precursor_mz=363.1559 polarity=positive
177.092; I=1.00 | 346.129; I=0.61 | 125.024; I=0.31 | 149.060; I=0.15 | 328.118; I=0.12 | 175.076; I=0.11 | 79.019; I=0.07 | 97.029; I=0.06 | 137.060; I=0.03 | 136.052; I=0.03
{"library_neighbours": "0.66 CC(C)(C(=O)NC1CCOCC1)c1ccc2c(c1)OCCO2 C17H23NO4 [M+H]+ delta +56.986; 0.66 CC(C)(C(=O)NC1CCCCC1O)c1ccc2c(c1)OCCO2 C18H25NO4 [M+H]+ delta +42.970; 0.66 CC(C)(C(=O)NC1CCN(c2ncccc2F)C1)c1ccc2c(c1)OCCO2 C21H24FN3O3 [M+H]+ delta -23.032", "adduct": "[M+NH4]+", "formula": "C18H19NO6", "fragments": "346.129 C18H20NO6+, 328.118 C18H18NO5+, 177.092 C11H13O2+, 175.076 C11H11O2+, 149.060 C9H9O2+, 125.024 C6H5O3+, 97.029 C5H5O2+, 79.019 C5H3O+", "smiles": "CC(C)(C(=O)NCc1ccc(C(=O)O)o1)c1ccc2c(c1)OCCO2", "instrument": "Bruker timsTOF Pro 2", "collision_energy": "stepped 20/40/60 eV", "ccs": "257.6"}
